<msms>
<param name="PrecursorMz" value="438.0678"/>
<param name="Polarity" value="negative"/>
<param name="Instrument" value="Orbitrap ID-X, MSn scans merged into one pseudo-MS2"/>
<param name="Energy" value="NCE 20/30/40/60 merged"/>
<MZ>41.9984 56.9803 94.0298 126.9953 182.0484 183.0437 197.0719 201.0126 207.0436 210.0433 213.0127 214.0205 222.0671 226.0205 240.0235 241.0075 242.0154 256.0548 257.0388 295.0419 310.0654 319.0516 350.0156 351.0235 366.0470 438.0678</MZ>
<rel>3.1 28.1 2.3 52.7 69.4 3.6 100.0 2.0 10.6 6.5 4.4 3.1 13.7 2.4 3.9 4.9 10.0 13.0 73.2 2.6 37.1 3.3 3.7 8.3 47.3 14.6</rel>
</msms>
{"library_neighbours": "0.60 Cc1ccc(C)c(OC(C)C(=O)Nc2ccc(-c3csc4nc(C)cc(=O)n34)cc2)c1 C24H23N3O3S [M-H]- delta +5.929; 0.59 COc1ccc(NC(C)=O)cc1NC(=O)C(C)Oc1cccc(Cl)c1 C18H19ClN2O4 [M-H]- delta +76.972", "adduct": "[M-H]-", "candidate_formulas": "C22H18ClN3O3S (-1.5 ppm), C22H16Cl2FN5 (-3.7 ppm), C13H16F6N3O5P (+4.3 ppm), C10H21Cl2F5N5O2P (+4.7 ppm); 145 CHNOPSFCl formulas within 5 ppm", "formula": "C22H18ClN3O3S", "diagnostic_ions": "41.9984 = cyanate", "rdbe": "15", "name": "2-(3-chlorophenoxy)-N-(6-methyl-5-oxo-5,6-dihydropyrido[2,3-b][1,5]benzothiazepin-9-yl)propanamide", "smiles": "C(=O)(Nc1ccc2c(c1)Sc1ncccc1C(=O)N2C)C(C)Oc1cccc(Cl)c1"}
